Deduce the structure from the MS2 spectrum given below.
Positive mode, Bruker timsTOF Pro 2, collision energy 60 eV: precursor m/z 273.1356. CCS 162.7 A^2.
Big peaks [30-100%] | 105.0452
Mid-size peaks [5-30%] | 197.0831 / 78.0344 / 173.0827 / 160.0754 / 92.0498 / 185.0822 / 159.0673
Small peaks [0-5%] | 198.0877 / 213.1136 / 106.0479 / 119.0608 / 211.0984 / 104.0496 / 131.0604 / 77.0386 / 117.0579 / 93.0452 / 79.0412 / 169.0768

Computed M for [M+H]+: 273.1356 - 1.0073 = 272.1283
Formula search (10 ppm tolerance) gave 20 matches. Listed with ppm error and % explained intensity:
C11H17FN4O3 -0.5 ppm, 64%
C12H21N2O3P -2.4 ppm, 61%
C14H16N4O2 +3.7 ppm, 95%
C9H17ClN8 +6.8 ppm, 61%
C9H14F2N8 -9.6 ppm, 88%
Fragment-based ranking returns C14H16N4O2; error = +3.7 ppm, RDBE = 9.
Main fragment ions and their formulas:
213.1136 C12H13N4+, loss of C2H4O2
197.0831 C11H9N4+, loss of C3H8O2
185.0822 C10H9N4+, loss of C4H8O2
173.0827 C9H9N4+, loss of C5H8O2
159.0673 C8H7N4+, loss of C6H10O2
105.0452 C6H5N2+, loss of C8H12N2O2
78.0344 C5H4N+, loss of C9H13N3O2
Substructures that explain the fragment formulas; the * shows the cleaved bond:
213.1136 *C1CCc2nnc(-c3cccnc3)n2CC1
197.0831 *CCc1nnc(-c2cccnc2)n1CC*
78.0344 *c1cccnc1
Final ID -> COC(=O)C1CCc2nnc(-c3cccnc3)n2CC1 | C14H16N4O2
